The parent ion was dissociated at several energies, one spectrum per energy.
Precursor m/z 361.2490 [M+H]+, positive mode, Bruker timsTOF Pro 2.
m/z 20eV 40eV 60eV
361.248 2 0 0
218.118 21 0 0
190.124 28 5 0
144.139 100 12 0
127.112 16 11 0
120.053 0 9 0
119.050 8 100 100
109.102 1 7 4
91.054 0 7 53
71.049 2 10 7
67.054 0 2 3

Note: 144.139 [C8H18NO+] is the top peak at low CE, replaced by 119.050 [C8H7O+] once the energy is high.
{"fragments": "218.118 C13H16NO2+; 190.124 C12H16NO+; 144.139 C8H18NO+; 127.112 C8H15O+; 119.050 C8H7O+; 91.054 C7H7+", "formula": "C21H32N2O3", "smiles": "Cc1ccc(C(=O)NC(C(=O)NC(C)CCC2CCCO2)C(C)C)cc1"}
